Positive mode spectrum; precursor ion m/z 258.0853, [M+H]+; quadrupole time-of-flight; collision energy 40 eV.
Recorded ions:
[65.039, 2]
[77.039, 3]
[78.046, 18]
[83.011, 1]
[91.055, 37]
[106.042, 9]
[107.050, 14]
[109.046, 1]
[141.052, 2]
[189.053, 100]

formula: C11H10F3N3O
precursor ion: C11H11F3N3O+
fragments: 189.053 C9H8F3O+; 107.050 C7H7O+; 91.055 C7H7+; 77.039 C6H5+
diagnostic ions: 91.055 = benzyl/tropylium, 77.039 = phenyl
smiles: FC(F)(F)COc1cccc(Cn2ccnn2)c1
name: 1-{[3-(2,2,2-trifluoroethoxy)phenyl]methyl}-1H-1,2,3-triazole
